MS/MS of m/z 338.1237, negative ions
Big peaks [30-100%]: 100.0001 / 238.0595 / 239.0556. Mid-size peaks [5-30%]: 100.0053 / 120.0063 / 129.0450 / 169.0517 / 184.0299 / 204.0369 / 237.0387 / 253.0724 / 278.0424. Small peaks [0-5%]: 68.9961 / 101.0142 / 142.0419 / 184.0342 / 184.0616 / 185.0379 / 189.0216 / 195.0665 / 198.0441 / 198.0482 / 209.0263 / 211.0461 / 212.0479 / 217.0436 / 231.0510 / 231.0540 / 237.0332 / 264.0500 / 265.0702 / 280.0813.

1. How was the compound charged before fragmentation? [M-H]-
2. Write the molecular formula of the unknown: C15H16F3N5O
3. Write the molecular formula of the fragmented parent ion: C15H15F3N5O-
4. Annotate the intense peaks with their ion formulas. 278.0424 C12H5F3N4O-, 239.0556 C10H6F3N4-, 238.0595 C11H7F3N3-, 184.0299 C10H3FN3-, 169.0517 C9H5N4-
5. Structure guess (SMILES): CC(Nc1cc(C(F)(F)F)nc(-c2ccncc2)n1)C(=O)N(C)C
6. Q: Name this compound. N,N-dimethyl-2-{[2-(pyridin-4-yl)-6-(trifluoromethyl)pyrimidin-4-yl]amino}propanamide
7. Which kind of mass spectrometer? Bruker timsTOF Pro 2
8. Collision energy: 60 eV
9. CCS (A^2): 176.5
